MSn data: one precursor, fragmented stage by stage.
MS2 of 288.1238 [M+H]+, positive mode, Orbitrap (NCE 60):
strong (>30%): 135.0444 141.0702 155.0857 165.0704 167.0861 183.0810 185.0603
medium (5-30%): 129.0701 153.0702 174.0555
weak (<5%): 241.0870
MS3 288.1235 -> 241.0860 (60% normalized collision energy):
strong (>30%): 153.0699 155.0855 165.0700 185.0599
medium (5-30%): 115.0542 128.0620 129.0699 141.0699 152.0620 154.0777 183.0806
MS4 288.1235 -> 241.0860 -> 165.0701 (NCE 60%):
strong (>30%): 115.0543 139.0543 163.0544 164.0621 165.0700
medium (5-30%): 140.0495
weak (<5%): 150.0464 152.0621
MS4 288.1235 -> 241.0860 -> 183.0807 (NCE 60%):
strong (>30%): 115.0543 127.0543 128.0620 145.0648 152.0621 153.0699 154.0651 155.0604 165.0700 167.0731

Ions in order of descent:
C16H18NO4+ -(CH5NO)-> C15H13O3+ -(C2H4O3)-> C13H9+
C16H18NO4+ -(CH5NO)-> C15H13O3+ -(C2H2O2)-> C13H11O+
{"formula": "C16H17NO4", "class": "Benzazepines", "smiles": "OC1C=C2C3CN(Cc4cc5c(cc43)OCO5)C2CC1O", "name": "Hippagine"}
